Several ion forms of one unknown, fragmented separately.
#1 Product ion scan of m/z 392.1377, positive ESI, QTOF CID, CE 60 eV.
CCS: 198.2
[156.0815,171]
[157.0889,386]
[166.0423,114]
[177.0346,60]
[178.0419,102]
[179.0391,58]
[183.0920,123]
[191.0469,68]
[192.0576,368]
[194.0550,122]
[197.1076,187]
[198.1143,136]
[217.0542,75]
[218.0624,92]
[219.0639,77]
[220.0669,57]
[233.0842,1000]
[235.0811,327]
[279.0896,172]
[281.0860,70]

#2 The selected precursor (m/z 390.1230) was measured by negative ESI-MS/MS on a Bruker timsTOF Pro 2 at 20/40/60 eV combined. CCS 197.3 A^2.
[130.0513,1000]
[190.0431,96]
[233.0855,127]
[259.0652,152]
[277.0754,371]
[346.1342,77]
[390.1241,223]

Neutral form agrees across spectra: 391.1304 from 392.1377 as [M+H]+, 391.1303 from 390.1230 as [M-H]-.
1. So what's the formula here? C19H22ClN3O4
2. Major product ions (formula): from the [M+H]+ precursor, 233.0842 C13H14ClN2+; 217.0542 C12H10ClN2+; 197.1076 C13H13N2+; 183.0920 C12H11N2+
3. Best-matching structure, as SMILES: Cc1ccc(-n2nc(C)c(CC(=O)N3CCOCC3C(=O)O)c2C)cc1Cl
